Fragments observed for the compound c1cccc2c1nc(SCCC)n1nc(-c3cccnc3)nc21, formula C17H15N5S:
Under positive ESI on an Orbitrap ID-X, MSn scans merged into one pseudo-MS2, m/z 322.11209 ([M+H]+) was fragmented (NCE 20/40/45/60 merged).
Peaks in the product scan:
strong (>30%): 280.06507 322.11161
medium (5-30%): 252.05882 194.08378 78.03373 193.07598 120.05552 208.08693 148.02135 79.04153
weak (<5%): 251.05105 167.07289 93.04465 105.04460 219.07909 149.01673 122.00575 51.02288 123.01358
